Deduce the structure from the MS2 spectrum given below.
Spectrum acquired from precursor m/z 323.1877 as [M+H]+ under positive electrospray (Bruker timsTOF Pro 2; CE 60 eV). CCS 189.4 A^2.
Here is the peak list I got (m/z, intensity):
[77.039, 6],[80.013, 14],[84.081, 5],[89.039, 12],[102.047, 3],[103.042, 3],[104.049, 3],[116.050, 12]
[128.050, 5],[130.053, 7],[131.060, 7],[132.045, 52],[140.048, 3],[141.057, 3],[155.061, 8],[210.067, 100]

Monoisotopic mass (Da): 322.1794
What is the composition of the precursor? C19H23N4O+
Dominant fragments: 210.067 C12H8N3O+; 131.060 C8H7N2+; 130.053 C8H6N2+; 116.050 C8H6N+; 104.049 C7H6N+; 89.039 C7H5+; 84.081 C5H10N+; 77.039 C6H5+
Looking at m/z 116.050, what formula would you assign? C8H6N+
Loss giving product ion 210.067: C7H15N
Are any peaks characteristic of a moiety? 84.081 = tetrahydropyridinium (piperidine type); 77.039 = phenyl
Which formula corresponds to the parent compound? C19H22N4O
How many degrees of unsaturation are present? 11
Which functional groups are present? tertiary amine; nitrile; benzene ring; piperidine
Inferred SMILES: N#CC1(c2nc(-c3cccc(CN4CCCCC4)c3)no2)CCC1
Compound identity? 1-(3-{3-[(piperidin-1-yl)methyl]phenyl}-1,2,4-oxadiazol-5-yl)cyclobutane-1-carbonitrile
